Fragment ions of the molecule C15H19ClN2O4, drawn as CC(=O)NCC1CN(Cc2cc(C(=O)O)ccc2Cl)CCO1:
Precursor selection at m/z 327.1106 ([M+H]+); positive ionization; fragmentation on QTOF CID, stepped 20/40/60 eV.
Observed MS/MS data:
strong [>30%]: 169.006 [C8H6ClO2+], 327.111 [C15H20ClN2O4+]. medium [5-30%]: 268.074 [C13H15ClNO3+], 153.011 [C8H6ClO+], 141.011 [C7H6ClO+], 309.101 [C15H18ClN2O3+], 77.039 [C6H5+], 250.063 [C13H13ClNO2+], 125.016 [C7H6Cl+]. weak [<5%]: 285.101 [C13H18ClN2O3+], 123.000 [C7H4Cl+], 113.016 [C6H6Cl+], 254.059 [C12H13ClNO3+], 89.039 [C7H5+], 98.060 [C5H8NO+].
Collision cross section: 174.0
